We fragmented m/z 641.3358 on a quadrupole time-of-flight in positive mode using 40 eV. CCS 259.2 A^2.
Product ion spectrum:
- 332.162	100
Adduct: [2M+Na]+
Neutral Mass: 309.1729
Formula: C20H23NO2
Fragments: 332.162 C20H23NNaO2+
